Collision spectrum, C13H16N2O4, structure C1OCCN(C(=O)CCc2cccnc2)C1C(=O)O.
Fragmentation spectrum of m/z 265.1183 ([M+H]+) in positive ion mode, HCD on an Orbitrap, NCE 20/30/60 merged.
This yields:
MZ=86.060 abundance=275, MZ=92.049 abundance=71, MZ=93.057 abundance=295, MZ=106.065 abundance=517, MZ=132.066 abundance=203, MZ=134.060 abundance=404, MZ=152.071 abundance=999, MZ=265.119 abundance=815
